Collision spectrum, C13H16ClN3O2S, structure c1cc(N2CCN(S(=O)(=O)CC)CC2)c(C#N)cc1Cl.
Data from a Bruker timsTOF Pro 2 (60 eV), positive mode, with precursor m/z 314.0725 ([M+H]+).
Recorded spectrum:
- 102.0347,3 <C7H4N+>
- 111.0004,5 <C6H4Cl+>
- 116.0503,4 <C8H6N+>
- 117.0583,13 <C8H7N+>
- 137.0034,18
- 138.0108,6 <C7H5ClN+>
- 143.0608,5 <C9H7N2+>
- 144.0687,19 <C9H8N2+>
- 150.0112,6 <C8H5ClN+>
- 151.0179,5
- 152.0269,4 <C8H7ClN+>
- 162.0113,7
- 163.0064,8 <C8H4ClN2+>
- 164.0126,13
- 165.0204,2 <C8H6ClN2+>
- 179.0374,100 <C9H8ClN2+>
